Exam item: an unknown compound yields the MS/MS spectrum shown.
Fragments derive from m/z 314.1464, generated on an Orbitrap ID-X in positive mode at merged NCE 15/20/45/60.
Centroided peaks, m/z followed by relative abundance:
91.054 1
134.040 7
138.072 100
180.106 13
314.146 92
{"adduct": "[M+H]+", "formula": "C18H17F2N3", "groups": "tertiary amine; aniline nitrogen; nitrile; benzene ring; piperazine; aryl fluoride", "smiles": "N#Cc1ccc(CN2CCN(c3ccccc3F)CC2)c(F)c1"}
